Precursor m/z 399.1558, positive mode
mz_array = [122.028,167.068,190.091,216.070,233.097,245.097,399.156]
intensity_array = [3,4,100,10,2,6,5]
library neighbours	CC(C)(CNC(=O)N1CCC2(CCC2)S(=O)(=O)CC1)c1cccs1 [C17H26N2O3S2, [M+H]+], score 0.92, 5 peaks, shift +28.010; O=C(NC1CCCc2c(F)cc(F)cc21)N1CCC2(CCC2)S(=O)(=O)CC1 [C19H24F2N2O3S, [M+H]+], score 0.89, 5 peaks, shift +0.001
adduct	[M+H]+
neutral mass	398.1476
candidate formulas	C14H20ClFN10O (-2.2 ppm), C19H24F2N2O3S (+2.4 ppm), C15H23FN8S2 (+3.5 ppm); 143 CHNOPSFCl formulas within 10 ppm
formula	C19H24F2N2O3S
fragments	216.070 C9H14NO3S+; 190.091 C8H16NO2S+; 167.068 C10H9F2+
smiles	O=C(NCC1CC1c1c(F)cccc1F)N1CCC2(CCC2)S(=O)(=O)CC1
instrument	Bruker timsTOF Pro 2
collision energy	20 eV
ccs	188.4
